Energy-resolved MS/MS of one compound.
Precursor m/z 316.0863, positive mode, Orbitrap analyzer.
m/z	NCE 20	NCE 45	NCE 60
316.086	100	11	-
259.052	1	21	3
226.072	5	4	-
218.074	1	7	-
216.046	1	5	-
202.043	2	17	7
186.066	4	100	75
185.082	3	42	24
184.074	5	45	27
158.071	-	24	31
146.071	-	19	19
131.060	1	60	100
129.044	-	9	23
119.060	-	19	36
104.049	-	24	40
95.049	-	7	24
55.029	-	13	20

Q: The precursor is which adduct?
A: [M+H]+
Q: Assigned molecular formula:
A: C14H13N5O2S
Q: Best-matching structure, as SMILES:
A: c1nn(-c2ccccc2)c(N)c1-c1nnc(SCC(C)=O)o1
